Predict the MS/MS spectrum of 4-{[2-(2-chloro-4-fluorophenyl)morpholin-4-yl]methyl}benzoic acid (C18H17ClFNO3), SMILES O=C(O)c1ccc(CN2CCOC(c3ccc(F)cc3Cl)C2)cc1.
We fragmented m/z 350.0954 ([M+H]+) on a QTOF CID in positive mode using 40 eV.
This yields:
large (>30%): 107.050 / 135.045. medium (5-30%): 184.034 [C9H8ClFN+]. small (<5%): 77.040 / 157.022 [C8H7ClF+] / 215.051.
